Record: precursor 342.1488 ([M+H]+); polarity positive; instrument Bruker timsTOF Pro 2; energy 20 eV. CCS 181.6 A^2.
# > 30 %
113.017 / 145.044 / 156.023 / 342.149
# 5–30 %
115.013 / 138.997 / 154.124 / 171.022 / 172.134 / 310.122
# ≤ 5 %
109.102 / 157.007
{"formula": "C15H23N3O4S", "smiles": "COCc1csc(NC(=O)NC(C)C2CC(C(=O)O)C2(C)C)n1"}
